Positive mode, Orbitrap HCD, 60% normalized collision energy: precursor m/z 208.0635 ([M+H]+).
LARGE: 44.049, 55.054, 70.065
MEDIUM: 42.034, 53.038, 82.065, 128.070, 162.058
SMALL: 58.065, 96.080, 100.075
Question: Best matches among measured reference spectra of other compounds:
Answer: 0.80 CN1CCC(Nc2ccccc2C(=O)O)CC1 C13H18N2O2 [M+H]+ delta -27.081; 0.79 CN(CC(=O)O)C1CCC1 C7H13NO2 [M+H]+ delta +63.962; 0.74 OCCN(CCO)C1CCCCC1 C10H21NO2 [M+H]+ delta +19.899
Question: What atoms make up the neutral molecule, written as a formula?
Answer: C7H13NO4S
Question: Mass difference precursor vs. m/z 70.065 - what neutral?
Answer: C3H6O4S
Question: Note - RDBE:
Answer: 2
Question: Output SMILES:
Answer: O=C(O)CN(C)C1CCS(=O)(=O)C1
